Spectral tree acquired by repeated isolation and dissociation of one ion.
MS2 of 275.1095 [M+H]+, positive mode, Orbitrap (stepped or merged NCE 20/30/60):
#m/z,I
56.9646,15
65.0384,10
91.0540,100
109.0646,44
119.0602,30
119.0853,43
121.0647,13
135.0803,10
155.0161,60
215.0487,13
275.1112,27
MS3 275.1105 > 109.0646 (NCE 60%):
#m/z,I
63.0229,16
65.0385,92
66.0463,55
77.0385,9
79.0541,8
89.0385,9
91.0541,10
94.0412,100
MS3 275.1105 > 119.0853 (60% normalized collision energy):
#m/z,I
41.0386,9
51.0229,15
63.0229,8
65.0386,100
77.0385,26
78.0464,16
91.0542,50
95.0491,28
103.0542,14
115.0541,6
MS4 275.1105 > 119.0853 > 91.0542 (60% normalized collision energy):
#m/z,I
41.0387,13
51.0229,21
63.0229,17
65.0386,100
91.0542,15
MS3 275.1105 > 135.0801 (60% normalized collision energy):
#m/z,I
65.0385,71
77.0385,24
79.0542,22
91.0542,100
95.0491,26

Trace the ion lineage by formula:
C16H19O2S+ -(C7H8O2S)-> C9H11+ -(C2H4)-> C7H7+
Formula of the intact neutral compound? C16H18O2S
Resolved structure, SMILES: Cc1ccc(S(=O)(=O)c2c(C)cc(C)cc2C)cc1
